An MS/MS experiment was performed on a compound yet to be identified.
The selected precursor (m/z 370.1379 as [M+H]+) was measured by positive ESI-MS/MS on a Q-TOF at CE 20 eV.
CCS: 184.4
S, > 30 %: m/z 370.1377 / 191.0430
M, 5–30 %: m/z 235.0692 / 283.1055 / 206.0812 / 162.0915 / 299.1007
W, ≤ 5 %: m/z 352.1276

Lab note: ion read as [M+H]+, so M = 370.1379 - 1.0073 = 369.1306 Da.
Elemental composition C17H18F3N3O3 (+1.6 ppm, RDBE 9), picked from 93 formulas within 10 ppm.
Fragment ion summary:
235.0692 C9H10F3N2O2+, loss of C8H9NO
206.0812 C11H12NO3+, loss of C6H7F3N2
191.0430 C7H6F3N2O+, loss of C10H13NO2
162.0915 C10H12NO+, loss of C7H7F3N2O2
Fragment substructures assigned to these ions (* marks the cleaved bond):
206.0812 *C(=O)N1CCOC(c2cccc(O)c2)C1
191.0430 *C(=O)c1cnn(CCC(F)(F)F)c1
162.0915 *c1cccc(C2CN(*)CCO2)c1
Conclusion: 3-{4-[1-(3,3,3-trifluoropropyl)-1H-pyrazole-4-carbonyl]morpholin-2-yl}phenol, C17H18F3N3O3, O=C(c1cnn(CCC(F)(F)F)c1)N1CCOC(c2cccc(O)c2)C1.
Can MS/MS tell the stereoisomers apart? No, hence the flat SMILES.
